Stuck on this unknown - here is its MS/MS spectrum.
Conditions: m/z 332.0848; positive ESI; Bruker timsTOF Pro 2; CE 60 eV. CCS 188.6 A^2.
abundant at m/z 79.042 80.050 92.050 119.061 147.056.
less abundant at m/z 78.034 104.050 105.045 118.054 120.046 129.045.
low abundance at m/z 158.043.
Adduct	[M+H]+
Formula	C16H11F2N3O3
Smiles	COc1c(F)cc(NC(=O)c2cc(-c3ccncc3)on2)cc1F
